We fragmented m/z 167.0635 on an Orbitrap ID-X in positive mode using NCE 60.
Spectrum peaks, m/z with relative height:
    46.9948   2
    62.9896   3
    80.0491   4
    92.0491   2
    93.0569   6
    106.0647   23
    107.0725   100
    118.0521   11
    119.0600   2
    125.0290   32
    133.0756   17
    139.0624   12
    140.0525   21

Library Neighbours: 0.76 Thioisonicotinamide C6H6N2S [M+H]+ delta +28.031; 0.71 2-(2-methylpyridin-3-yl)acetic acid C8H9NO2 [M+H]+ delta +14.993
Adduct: [M+H]+
Neutral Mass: 166.0565
Candidate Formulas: C7H12ClFO (+0.9 ppm), C8H10N2S (-1.5 ppm), C6H12FO2P (+2.0 ppm)
Formula: C8H10N2S
Fragments: 133.0756 C8H9N2+, 118.0521 C7H6N2+, 107.0725 C7H9N+, 106.0647 C7H8N+, 93.0569 C6H7N+, 80.0491 C5H6N+
Rdbe: 5
Class: Organoheterocyclic compounds / Pyridines and derivatives
Smiles: CCc1cc(C(=N)S)ccn1
Name: ethionamide
